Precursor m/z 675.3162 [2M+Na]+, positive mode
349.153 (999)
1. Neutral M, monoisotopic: 326.1630
2. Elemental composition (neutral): C19H22N2O3
3. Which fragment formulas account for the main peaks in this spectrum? 349.153 C19H22N2NaO3+
4. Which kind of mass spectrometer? Bruker timsTOF Pro 2
5. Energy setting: 40 eV
6. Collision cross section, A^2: 247.2
